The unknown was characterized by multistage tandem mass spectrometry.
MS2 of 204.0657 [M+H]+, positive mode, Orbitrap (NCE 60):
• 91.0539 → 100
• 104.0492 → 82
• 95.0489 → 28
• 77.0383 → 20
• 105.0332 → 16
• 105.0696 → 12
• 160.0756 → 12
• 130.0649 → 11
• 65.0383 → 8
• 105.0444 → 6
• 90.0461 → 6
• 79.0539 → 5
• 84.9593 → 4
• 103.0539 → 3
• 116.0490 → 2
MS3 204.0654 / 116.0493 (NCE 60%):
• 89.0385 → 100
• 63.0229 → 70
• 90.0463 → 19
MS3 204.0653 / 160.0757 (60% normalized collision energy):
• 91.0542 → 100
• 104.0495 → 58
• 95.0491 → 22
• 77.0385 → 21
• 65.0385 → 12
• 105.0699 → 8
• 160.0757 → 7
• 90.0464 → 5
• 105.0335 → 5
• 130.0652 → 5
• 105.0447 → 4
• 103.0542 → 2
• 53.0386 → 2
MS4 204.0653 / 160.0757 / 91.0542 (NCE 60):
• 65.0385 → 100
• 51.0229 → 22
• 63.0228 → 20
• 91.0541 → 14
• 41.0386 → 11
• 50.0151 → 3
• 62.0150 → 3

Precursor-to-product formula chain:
C11H10NO3+, minus C3H4O3 gives C8H6N+
C11H10NO3+, minus CO2 gives C10H10NO+
1. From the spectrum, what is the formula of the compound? C11H9NO3
2. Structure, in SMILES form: Cc1nc(-c2ccccc2)oc1C(=O)O
